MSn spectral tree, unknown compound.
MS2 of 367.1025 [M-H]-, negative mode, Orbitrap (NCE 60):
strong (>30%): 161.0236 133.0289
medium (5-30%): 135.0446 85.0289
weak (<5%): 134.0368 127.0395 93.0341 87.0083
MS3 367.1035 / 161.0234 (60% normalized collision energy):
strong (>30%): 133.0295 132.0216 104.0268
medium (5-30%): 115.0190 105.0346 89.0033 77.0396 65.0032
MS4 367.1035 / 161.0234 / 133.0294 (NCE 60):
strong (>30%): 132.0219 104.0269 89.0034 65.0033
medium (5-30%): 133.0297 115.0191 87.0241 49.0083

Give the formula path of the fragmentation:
C17H19O9-, minus C8H14O6 gives C9H5O3-, minus CO gives C8H5O2-
formula	C17H20O9
class	Organooxygen compounds / Alcohols and polyols
smiles	COC(=O)C1(O)CC(O)C(O)C(OC(=O)C=Cc2ccc(O)c(O)c2)C1
